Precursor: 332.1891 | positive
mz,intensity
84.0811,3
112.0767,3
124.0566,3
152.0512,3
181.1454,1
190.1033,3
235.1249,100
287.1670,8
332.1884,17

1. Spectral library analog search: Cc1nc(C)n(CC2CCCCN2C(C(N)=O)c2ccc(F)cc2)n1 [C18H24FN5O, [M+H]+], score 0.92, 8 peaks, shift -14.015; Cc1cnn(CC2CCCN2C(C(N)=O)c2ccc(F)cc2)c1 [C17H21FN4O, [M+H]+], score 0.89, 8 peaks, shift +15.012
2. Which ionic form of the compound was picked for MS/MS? [M+H]+
3. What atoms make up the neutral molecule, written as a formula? C17H22FN5O
4. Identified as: 2-{2-[(3,5-dimethyl-1H-1,2,4-triazol-1-yl)methyl]pyrrolidin-1-yl}-2-(4-fluorophenyl)acetamide
5. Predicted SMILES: Cc1nc(C)n(CC2CCCN2C(C(N)=O)c2ccc(F)cc2)n1
6. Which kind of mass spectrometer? Bruker timsTOF Pro 2
7. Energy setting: 20 eV
8. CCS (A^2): 174.4
